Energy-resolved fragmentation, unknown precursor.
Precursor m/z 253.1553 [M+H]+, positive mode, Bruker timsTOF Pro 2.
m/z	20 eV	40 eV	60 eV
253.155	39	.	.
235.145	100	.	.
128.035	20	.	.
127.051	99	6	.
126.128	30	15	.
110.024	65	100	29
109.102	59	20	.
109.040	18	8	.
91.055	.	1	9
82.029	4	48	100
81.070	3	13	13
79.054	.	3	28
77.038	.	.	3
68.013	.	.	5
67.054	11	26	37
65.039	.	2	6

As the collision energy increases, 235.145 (C13H19N2O2+) gives way to 82.029 (C4H4NO+) as the dominant ion.
1. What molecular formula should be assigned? C13H20N2O3
2. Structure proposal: O=C(Cc1ccon1)NC1CCCCCC1CO
